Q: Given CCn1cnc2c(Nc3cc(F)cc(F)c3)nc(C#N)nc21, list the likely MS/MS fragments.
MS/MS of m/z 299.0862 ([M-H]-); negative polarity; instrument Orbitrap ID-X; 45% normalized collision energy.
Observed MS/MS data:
#m/z (Th),Height,Annotation
153.0266,48,
243.0354,52,C11H3F2N5-
269.0383,87,C12H3F2N6-
270.0462,88,C12H4F2N6-
271.0540,61,C12H5F2N6-
272.0743,20,C13H8F2N5-
284.0617,28,C13H6F2N6-
299.0852,100,C14H9F2N6-
